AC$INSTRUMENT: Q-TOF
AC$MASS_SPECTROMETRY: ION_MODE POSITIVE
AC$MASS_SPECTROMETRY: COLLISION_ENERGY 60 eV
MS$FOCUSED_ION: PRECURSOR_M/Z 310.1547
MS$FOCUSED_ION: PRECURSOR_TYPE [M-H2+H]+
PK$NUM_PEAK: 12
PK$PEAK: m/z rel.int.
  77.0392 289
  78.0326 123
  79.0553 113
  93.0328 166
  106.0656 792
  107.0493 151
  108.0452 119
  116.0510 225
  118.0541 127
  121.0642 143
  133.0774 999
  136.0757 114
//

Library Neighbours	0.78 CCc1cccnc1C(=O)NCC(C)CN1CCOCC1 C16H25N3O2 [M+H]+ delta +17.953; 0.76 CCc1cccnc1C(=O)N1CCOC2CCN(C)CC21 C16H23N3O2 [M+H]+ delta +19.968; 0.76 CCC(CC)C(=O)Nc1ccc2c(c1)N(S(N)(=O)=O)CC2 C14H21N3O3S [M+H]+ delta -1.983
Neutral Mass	311.1634
Formula	C18H21N3O2
Smiles	CCc1cccnc1C(=O)N1CCN(c2ccc(O)cc2)CC1
